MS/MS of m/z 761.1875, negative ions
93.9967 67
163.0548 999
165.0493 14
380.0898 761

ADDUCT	[2M-H]-
FORMULA	C14H18F3N3O4S
RDBE	6
SMILES	CNS(=O)(=O)C1CCN(C(=O)NCc2ccc(OC(F)(F)F)cc2)C1
INSTRUMENT	Bruker timsTOF Pro 2
COLLISION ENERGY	stepped 20/40/60 eV
CCS	248.7
